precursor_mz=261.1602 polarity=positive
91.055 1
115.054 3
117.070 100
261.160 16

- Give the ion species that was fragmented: [M+H]+
- Possible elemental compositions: C15H20N2O2 (+1.7 ppm), C12H21FN2O3 (-2.7 ppm), C13H25O3P (-4.6 ppm), C10H20F4N2O (+6.7 ppm); 8 CHNOPSFCl formulas within 10 ppm
- Identify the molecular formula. C15H20N2O2
- Parent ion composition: C15H21N2O2+
- Inferred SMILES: NC(=O)C1(O)CCCN(CC=Cc2ccccc2)C1
- Instrument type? Bruker timsTOF Pro 2
- Which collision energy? 20 eV
- CCS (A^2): 164.9
